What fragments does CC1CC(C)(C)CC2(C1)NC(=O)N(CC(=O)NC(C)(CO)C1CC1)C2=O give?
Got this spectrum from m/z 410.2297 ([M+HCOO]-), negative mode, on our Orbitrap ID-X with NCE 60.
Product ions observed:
picco 41.998: 1.00 [CNO-]
picco 206.118: 0.48 [C12H16NO2-]
picco 209.129: 0.42 [C11H17N2O2-]
picco 364.224: 0.28 [C19H30N3O4-]
picco 223.145: 0.23 [C12H19N2O2-]
picco 169.098: 0.21 [C8H13N2O2-]
picco 171.113: 0.20 [C8H15N2O2-]
picco 321.218: 0.07 [C18H29N2O3-]
picco 84.009: 0.05 [C3H2NO2-]
picco 178.123: 0.05 [C11H16NO-]
picco 44.998: 0.04
picco 197.093: 0.04 [C9H13N2O3-]
picco 204.126: 0.04 [C12H16N2O-]
picco 114.092: 0.02 [C6H12NO-]
picco 180.139: 0.02 [C11H18NO-]
picco 166.123: 0.02 [C10H16NO-]
picco 140.071: 0.02 [C7H10NO2-]
picco 99.020: 0.02 [C3H3N2O2-]
picco 162.128: 0.02 [C11H16N-]
